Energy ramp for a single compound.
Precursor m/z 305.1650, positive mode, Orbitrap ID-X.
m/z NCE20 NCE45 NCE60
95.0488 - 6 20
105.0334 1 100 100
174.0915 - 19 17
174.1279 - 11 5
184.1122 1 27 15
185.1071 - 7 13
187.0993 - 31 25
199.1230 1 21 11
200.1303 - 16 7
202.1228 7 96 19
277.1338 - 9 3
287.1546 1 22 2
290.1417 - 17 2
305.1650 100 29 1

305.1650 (C20H21N2O+) is most intense at low collision energy but is overtaken by 105.0334 (C7H5O+) at high collision energy.
ADDUCT: [M+H]+
FRAGMENTS: 290.1417 C19H18N2O+, 287.1546 C20H19N2+, 200.1303 C13H16N2+, 199.1230 C13H15N2+, 185.1071 C12H13N2+, 184.1122 C13H14N+, 105.0334 C7H5O+
FORMULA: C20H20N2O
SMILES: Cc1c(C)n2c3c(cc(NC(=O)c4ccccc4)cc13)CCC2
